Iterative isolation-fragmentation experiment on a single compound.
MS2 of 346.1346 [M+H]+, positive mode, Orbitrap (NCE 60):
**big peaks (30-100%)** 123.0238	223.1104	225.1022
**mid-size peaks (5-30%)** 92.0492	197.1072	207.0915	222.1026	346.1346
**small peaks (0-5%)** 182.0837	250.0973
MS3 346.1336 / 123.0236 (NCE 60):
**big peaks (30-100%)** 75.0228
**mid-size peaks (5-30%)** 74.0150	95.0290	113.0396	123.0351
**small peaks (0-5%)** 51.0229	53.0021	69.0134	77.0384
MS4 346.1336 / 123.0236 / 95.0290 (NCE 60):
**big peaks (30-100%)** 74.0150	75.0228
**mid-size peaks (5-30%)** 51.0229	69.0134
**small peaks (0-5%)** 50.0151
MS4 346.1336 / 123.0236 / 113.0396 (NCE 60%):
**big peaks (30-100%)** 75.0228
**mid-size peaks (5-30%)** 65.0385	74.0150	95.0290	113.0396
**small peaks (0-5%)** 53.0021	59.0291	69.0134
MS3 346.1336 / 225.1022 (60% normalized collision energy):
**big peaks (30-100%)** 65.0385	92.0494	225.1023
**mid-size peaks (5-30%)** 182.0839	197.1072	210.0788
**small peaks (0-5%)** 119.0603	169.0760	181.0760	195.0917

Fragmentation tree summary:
C21H17FN3O+, minus C14H13N3 gives C7H4FO+, minus CO gives C6H4F+
Question: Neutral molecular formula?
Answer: C21H16FN3O
Question: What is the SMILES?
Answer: c12ccccc1[nH]c(-c1ccc(NC(=O)c3ccccc3F)c(C)c1)n2
